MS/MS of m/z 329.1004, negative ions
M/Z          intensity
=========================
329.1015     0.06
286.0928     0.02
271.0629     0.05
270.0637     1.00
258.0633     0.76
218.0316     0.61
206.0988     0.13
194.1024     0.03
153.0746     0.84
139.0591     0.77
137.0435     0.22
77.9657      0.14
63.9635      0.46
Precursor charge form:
[M-H]-
Determine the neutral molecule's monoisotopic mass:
330.1072
From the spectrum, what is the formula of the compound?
C14H22N2O3S2
Inferred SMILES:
CC(C)(C)c1ccc(S(=O)(=O)NC2(CC(N)=O)CCC2)s1
Instrument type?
Bruker timsTOF Pro 2
Collision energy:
40 eV
Collision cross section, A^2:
179.4
